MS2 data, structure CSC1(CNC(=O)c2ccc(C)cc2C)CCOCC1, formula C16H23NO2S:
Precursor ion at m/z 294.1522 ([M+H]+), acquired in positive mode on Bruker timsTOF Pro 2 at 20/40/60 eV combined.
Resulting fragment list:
77.039	12	C6H5+
79.054	13	C6H7+
97.065	11	C6H9O+
103.055	10	C8H7+
105.070	42	C8H9+
133.065	100	C9H9O+
145.069	6	C7H13OS+
246.149	11	C15H20NO2+
CCS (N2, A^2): 170.9
